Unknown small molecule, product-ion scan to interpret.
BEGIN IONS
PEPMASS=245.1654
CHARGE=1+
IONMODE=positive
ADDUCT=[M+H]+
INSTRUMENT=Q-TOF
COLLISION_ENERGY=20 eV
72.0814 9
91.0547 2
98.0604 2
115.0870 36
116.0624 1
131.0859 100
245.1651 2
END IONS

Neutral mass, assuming [M+H]+: 245.1654 - 1.0073 = 244.1581 Da.
Exam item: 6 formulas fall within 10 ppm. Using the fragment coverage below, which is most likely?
C15H20N2O +2.3 ppm, 100%
C12H21FN2O2 -2.4 ppm, 31%
C13H25O2P -4.5 ppm, 0%
C10H20F4N2 +7.6 ppm, 6%
C8H17FN8 +8.6 ppm, 100%
Fragment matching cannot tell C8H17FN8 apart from C15H20N2O; the correct formula is C15H20N2O (+2.3 ppm, RDBE 7).
Top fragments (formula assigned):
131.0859 C10H11+, loss of C5H10N2O
115.0870 C5H11N2O+, loss of C10H10
72.0814 C4H10N+, loss of C11H11NO
Possible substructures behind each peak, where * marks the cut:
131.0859 *C1CCc2c(C)cccc21
115.0870 *NC(=O)N(C)CC=C
72.0814 *N(C)CC=C
Structure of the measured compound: 3-methyl-1-(4-methyl-2,3-dihydro-1H-inden-1-yl)-3-(prop-2-en-1-yl)urea, C15H20N2O, C=CCN(C)C(=O)NC1CCc2c(C)cccc21.
